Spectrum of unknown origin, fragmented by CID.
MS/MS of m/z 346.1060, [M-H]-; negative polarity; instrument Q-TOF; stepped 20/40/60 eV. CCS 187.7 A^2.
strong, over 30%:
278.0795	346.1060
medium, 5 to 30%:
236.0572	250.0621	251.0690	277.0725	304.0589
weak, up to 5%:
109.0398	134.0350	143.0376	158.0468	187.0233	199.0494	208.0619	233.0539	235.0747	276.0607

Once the [M-H]- adduct is accounted for, M = 346.1060 + 1.0073 = 347.1133 Da.
Mass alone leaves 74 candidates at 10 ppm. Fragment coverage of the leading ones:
C17H13N7O2 +0.6 ppm, 99%
C17H21N3OS2 +1.9 ppm, 97%
C12H16F3N7S -2.1 ppm, 98%
C14H17ClF3N5 +2.4 ppm, 97%
Formula C17H13N7O2 matches the most product ion signal (+0.6 ppm, 15 rings plus double bonds).
Breaking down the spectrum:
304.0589 C14H6N7O2-, loss of C3H6
278.0795 C13H8N7O-, loss of C4H4O
158.0468 C7H4N5-, loss of C10H8N2O2
Fragment-to-structure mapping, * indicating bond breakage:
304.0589 *C(=O)Nc1cc(-c2nc(-c3cnc4cnccn34)no2)ccn1
278.0795 *Nc1cc(-c2nc(-c3cnc4cnccn34)no2)ccn1
Output: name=N-[4-(3-{imidazo[1,2-a]pyrazin-3-yl}-1,2,4-oxadiazol-5-yl)pyridin-2-yl]cyclopropanecarboxamide; formula=C17H13N7O2; smiles=O=C(Nc1cc(-c2nc(-c3cnc4cnccn34)no2)ccn1)C1CC1
Positional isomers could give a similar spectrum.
